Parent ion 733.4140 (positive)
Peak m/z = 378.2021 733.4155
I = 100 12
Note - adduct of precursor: [2M+Na]+. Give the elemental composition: C18H25N7O. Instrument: Bruker timsTOF Pro 2. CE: 20 eV. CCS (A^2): 260.2.
